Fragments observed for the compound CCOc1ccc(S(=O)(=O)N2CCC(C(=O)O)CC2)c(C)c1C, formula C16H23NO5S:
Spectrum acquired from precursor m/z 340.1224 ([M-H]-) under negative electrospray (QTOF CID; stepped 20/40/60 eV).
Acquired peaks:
MZ=120.059 y=24 / MZ=136.053 y=17 / MZ=148.077 y=7 / MZ=184.020 y=18 / MZ=212.039 y=14 / MZ=213.060 y=25 / MZ=296.133 y=47 / MZ=340.123 y=100
Ion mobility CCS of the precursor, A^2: 180.4
